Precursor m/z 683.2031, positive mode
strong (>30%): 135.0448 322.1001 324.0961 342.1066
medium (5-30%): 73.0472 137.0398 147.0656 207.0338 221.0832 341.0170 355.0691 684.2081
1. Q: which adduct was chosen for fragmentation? [2M+H]+
2. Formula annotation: C15H14F3N3O3
3. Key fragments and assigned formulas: 322.1001 C15H14F2N3O3+
4. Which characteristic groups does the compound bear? carboxylic acid; amide; benzene ring; pyrazole; trifluoromethyl
5. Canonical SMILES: CCn1ncc(C(=O)NCc2cccc(C(=O)O)c2)c1C(F)(F)F
6. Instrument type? Bruker timsTOF Pro 2
7. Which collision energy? stepped 20/40/60 eV
8. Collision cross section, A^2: 241.2
